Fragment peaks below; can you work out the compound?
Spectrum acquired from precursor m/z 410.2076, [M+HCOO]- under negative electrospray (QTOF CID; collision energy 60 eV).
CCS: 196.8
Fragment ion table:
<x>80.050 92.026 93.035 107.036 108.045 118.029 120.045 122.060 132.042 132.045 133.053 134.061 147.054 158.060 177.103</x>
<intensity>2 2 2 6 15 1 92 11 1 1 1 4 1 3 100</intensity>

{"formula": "C22H27N3O2", "smiles": "O=C(NC(c1ccccc1)C1CCC1)N1CCN(c2cccc(O)c2)CC1"}
